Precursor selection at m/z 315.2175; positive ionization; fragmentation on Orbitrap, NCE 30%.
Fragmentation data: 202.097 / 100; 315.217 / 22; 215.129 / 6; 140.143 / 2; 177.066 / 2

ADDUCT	[M+H]+
FORMULA	C18H26N4O
FRAGMENTS	215.129 C12H15N4+; 202.097 C11H12N3O+
RDBE	8
SMILES	C1CCCC(N(C)CCNC(=O)c2cn3ccc(C)cc3n2)C1
